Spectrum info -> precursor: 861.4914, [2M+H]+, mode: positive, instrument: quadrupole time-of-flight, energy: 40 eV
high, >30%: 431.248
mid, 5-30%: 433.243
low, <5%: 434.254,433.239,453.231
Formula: C23H34N4O2S
